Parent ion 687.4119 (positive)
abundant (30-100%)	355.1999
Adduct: [2M+Na]+
Neutral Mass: 332.2100
Formula: C19H28N2O3
Rdbe: 7
Instrument: Bruker timsTOF Pro 2
Collision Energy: stepped 20/40/60 eV
Ccs: 273.2
